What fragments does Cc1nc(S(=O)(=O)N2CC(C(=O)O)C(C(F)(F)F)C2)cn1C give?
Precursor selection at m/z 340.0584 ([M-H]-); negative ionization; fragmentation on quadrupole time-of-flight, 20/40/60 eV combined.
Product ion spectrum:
95.062|96(C5H7N2-) 113.004|27(C5H2FO2-) 122.072|69 133.010|70(C5H3F2O2-) 159.023|511(C5H7N2O2S-) 172.088|26 174.035|121(C5H8N3O2S-) 186.035|233(C6H8N3O2S-) 206.041|165 236.050|26(C10H10N3O2S-) 256.057|71(C10H11FN3O2S-) 276.063|65 296.070|143(C10H13F3N3O2S-) 300.047|25(C11H11FN3O4S-) 320.054|78(C11H12F2N3O4S-) 340.059|1000(C11H13F3N3O4S-)
CCS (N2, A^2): 159.3
